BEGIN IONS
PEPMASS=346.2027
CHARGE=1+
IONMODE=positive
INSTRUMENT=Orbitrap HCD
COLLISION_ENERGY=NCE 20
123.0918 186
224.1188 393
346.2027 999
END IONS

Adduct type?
[M+H]+
Which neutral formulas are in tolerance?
C21H23N5 (+0.2 ppm), C13H24F5N5 (+0.7 ppm), C13H27N7O2S (+2.1 ppm), C18H24FN5O (-3.1 ppm); 14 CHNOPSFCl formulas within 5 ppm
Give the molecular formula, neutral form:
C21H23N5
Write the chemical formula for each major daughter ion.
224.1188 C14H14N3+; 123.0918 C7H11N2+
Q: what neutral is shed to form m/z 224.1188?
C7H10N2
Suggested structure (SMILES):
Cc1cccn2cc(-c3ccc(NC(C)c4cc(C)n(C)n4)cc3)nc12
